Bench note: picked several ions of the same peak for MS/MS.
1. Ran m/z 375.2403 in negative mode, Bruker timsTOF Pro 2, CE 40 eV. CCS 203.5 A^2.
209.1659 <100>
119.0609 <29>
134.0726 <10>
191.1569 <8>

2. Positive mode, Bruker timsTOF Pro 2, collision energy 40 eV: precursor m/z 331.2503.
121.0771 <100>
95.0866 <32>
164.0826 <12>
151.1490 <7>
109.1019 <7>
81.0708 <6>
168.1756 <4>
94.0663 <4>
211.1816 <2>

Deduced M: 330.2421 from 375.2403 as [M+HCOO]-, 330.2430 from 331.2503 as [M+H]+.
Question: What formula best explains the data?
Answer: C19H30N4O
Question: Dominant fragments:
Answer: from the [M+H]+ precursor, 164.0826 C8H10N3O+; 151.1490 C11H19+; 121.0771 C7H9N2+; 109.1019 C8H13+; 95.0866 C7H11+
Question: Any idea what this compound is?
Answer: 1-{spiro[5.5]undecan-3-yl}-3-(4,5,6,7-tetrahydro-1H-indazol-6-yl)urea
Question: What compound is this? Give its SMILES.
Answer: C1CC2(CCCCC2)CCC1NC(=O)NC1CCc2cn[nH]c2C1
